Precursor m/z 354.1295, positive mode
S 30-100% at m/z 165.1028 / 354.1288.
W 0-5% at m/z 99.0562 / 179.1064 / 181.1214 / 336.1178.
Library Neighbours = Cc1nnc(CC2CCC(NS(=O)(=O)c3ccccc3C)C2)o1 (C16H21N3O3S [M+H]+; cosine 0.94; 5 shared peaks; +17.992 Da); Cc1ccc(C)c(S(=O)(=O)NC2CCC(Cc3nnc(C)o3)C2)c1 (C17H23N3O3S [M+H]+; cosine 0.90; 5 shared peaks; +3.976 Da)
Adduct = [M+H]+
Candidate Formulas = C15H19N3O7 (-0.2 ppm), C16H20FN3O3S (+3.6 ppm), C9H23ClF2N5O3P (+7.7 ppm); 81 CHNOPSFCl formulas within 10 ppm
Formula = C16H20FN3O3S
Fragments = 99.0562 C4H7N2O+
Smiles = Cc1nnc(CC2CCC(NS(=O)(=O)c3ccc(C)c(F)c3)C2)o1
Instrument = Bruker timsTOF Pro 2
Collision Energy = 20 eV
Ccs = 180.6
